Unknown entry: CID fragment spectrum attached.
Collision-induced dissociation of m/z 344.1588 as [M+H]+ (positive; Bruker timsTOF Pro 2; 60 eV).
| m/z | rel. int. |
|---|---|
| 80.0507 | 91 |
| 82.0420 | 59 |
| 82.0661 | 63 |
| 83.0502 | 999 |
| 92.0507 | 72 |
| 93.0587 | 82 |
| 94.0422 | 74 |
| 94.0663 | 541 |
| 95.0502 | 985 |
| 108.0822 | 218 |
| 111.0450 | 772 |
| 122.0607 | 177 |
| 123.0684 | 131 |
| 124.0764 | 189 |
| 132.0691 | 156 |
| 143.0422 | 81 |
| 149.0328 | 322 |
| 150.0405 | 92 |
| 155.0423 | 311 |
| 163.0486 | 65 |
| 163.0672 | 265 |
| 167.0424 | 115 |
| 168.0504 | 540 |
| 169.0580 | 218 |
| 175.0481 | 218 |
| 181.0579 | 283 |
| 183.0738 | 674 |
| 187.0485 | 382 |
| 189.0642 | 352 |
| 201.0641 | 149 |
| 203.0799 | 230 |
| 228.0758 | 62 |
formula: C16H20F3N3O2
smiles: c1(C(F)(F)F)cn2c(n1)CCC(CN(C)Cc1ccc(CO)o1)C2
